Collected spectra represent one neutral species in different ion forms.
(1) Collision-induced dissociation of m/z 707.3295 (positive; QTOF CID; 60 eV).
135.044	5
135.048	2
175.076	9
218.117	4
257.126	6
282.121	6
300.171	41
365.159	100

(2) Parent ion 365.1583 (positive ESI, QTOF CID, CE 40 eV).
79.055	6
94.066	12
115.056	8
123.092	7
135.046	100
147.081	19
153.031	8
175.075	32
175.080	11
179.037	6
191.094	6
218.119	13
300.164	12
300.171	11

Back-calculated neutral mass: 342.1701 from 707.3295 as [2M+Na]+; 342.1691 from 365.1583 as [M+Na]+.
1. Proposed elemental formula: C18H22N4O3
2. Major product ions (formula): from the [M+Na]+ precursor, 218.119 C13H16NO2+, 175.075 C11H11O2+, 153.031 C9H6NaO+, 135.046 C8H7O2+, 94.066 C6H8N+
3. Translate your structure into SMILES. COc1cccc(C(=O)N2CCCN(c3nc(C4CC4)no3)CC2)c1
